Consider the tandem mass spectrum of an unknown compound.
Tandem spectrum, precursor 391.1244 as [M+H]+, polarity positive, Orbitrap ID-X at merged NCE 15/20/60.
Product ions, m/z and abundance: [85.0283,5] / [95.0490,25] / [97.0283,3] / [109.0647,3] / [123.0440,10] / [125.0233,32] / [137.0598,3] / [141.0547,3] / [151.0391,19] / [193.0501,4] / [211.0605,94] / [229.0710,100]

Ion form [M+H]+; neutral M computed as 391.1244 - 1.0073 = 390.1171.
5 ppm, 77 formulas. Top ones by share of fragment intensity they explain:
C17H26O6S2 +0.1 ppm, 100%
C17H18N4O7 -1.1 ppm, 100%
C12H19ClN8O5 +1.1 ppm, 100%
C11H19N8O6P +1.6 ppm, 100%
C16H22O11 +2.3 ppm, 100%
Result: C16H22O11 (+2.3 ppm, RDBE 6). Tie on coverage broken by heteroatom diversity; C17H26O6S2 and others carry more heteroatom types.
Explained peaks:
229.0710 C10H13O6+, loss of an anhydrohexose (C6H10O5)
211.0605 C10H11O5+, loss of a hexose (C6H12O6)
151.0391 C8H7O3+, loss of C8H16O8
125.0233 C6H5O3+, loss of C10H18O8
95.0490 C6H7O+, loss of C10H16O10
Cleaved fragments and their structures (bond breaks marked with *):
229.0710 *OC1OC=C(C(=O)O)C2CC(=O)OC(C)C12
211.0605 *C1OC=C(C(=O)O)C2CC(=O)OC(C)C12
Exam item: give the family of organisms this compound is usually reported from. Oleaceae
Candidate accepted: CC1OC(=O)CC2C(C(=O)O)=COC(OC3OC(CO)C(O)C(O)C3O)C12, C16H22O11.
Configuration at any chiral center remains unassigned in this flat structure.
